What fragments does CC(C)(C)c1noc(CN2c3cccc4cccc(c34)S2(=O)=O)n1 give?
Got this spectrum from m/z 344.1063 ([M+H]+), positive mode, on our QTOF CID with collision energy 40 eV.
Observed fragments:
strong (>30%): 218.0277 [C11H8NO2S+] 154.0659 [C11H8N+] 127.0547 [C10H7+]
medium (5-30%): 173.0299 [C10H7NS+] 172.0220 [C10H6NS+] 220.0252
weak (<5%): 170.0602 201.0248 [C11H7NOS+] 125.0715 [C6H9N2O+] 140.0949 [C7H12N2O+] 190.0324 [C10H8NOS+]
CCS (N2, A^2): 174.6
